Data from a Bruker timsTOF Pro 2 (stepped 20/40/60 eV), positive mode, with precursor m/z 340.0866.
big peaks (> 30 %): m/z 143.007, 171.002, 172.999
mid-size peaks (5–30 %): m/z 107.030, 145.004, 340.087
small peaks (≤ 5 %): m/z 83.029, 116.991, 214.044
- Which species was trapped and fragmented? [M+H]+
- Monoisotopic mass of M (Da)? 339.0786
- Formula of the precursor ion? C15H16ClFN3O3+
- Assign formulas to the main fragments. 171.002 C8H5ClFO+; 143.007 C7H5ClF+; 107.030 C7H4F+
- Deduce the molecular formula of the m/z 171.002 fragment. C8H5ClFO+
- How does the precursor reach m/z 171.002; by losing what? C7H11N3O2
- Formula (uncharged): C15H15ClFN3O3
- Sum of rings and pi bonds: 9
- Anyone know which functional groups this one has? amide, benzene ring, morpholine, aryl fluoride, aryl chloride
- Identify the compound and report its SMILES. Fc1cc(Cl)c(C(=O)N2CCOC(c3nnc(C)o3)C2)cc1C
- What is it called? 4-(2-chloro-4-fluoro-5-methylbenzoyl)-2-(5-methyl-1,3,4-oxadiazol-2-yl)morpholine
